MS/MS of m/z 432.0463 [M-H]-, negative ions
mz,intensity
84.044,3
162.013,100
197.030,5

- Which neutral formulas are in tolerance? C19H17Cl2N5OS (+1.1 ppm), C15H9F6N7S (-2.0 ppm), C9H23Cl2FN5O5PS (+4.0 ppm), C13H15F4N3O7S (-7.2 ppm), C9H20Cl2F3N7OS2 (+8.3 ppm); 305 CHNOPSFCl formulas within 10 ppm
- So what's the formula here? C19H17Cl2N5OS
- Assign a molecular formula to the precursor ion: C19H16Cl2N5OS-
- SMILES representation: O=C(NC1CCCN(c2ccc(Cl)cc2Cl)C1)c1cnc(-c2ncccn2)s1
- Which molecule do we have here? N-[1-(2,4-dichlorophenyl)piperidin-3-yl]-2-(pyrimidin-2-yl)-1,3-thiazole-5-carboxamide
- Instrument: Bruker timsTOF Pro 2
- Energy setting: 60 eV
- Collision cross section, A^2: 207.3
